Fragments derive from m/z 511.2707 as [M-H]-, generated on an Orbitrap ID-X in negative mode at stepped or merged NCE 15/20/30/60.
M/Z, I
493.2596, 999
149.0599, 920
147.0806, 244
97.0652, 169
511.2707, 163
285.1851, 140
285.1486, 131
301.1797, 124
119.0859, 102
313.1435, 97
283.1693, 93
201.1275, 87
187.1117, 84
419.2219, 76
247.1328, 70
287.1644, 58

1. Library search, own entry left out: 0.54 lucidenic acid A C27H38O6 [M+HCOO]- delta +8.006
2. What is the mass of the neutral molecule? 512.2774
3. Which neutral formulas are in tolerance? C30H40O7 (+1.1 ppm), C18H41ClN10O3S (+1.4 ppm), C31H36N4O3 (-1.5 ppm), C27H45Cl2F3O (-3.9 ppm), C19H33F5N10O (+4.1 ppm); 92 CHNOPSFCl formulas within 5 ppm
4. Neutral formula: C30H40O7
5. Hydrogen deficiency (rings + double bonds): 11
6. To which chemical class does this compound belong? Prenol lipids
7. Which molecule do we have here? Ganoderenic Acid D
8. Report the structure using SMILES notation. CC(=CC(=O)CC(C)C(=O)O)C1CC(=O)C2(C)C3=C(C(=O)CC12C)C1(C)CCC(=O)C(C)(C)C1CC3O
